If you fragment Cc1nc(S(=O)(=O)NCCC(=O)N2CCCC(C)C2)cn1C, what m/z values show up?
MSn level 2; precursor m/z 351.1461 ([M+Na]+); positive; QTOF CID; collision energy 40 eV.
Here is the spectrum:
intense [over 30%]: m/z 210.0310, 351.1467
moderate [5 to 30%]: m/z 154.1217, 173.0258, 252.0453
faint [up to 5%]: m/z 132.0456, 175.0251, 192.0105, 192.0158, 212.0288, 252.0376
Collision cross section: 182.2
